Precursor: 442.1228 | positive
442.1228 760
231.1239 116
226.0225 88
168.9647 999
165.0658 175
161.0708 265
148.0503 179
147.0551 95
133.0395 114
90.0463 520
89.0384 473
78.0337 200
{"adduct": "[M+H]+", "formula": "C21H24BrN5O", "fragments": "168.9647 C7H6Br+, 148.0503 C7H6N3O+, 90.0463 C7H6+, 89.0384 C7H5+, 78.0337 C5H4N+", "smiles": "CCc1noc(-c2cccnc2N2CCCN(Cc3ccc(Br)cc3)CC2)n1", "name": "1-[(4-BROMOPHENYL)METHYL]-4-[3-(3-ETHYL-1,2,4-OXADIAZOL-5-YL)PYRIDIN-2-YL]-1,4-DIAZEPANE", "instrument": "Orbitrap ID-X, MSn scans merged into one pseudo-MS2", "collision_energy": "stepped or merged NCE 20/40/45/60"}
